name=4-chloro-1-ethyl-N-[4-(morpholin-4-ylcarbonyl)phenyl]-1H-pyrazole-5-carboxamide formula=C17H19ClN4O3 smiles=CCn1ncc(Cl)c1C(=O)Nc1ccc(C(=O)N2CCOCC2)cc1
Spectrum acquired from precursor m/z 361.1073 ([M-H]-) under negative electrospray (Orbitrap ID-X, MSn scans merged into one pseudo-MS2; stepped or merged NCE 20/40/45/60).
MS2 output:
strong (>30%): 100.991 [C3H2ClN2-]
medium (5-30%): 361.107 [C17H18ClN4O3-] 72.972 73.980 129.022 [C5H6ClN2-] 65.014 [C3HN2-] 102.011
weak (<5%): 64.007 [C3N2-] 65.998 [C3NO-]
